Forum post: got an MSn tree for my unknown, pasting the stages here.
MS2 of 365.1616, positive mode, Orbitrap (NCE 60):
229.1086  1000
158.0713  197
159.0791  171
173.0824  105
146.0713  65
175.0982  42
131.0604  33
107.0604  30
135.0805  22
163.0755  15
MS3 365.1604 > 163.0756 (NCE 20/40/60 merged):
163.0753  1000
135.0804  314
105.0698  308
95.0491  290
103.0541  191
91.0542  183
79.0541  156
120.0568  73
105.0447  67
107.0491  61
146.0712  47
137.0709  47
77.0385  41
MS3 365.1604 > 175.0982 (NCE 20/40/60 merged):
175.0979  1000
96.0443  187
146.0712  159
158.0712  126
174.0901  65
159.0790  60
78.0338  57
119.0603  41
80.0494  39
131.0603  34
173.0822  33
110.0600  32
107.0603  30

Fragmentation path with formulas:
C20H21N4O3+ -(C10H10N4O)-> C10H11O2+
C20H21N4O3+ -(C11H10O3)-> C9H11N4+
The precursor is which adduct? [M+H]+. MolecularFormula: C20H20N4O3. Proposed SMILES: COc1ccc2c(c1)CC(C(=O)NCc1ccnc(-n3ccnc3)c1)CO2.
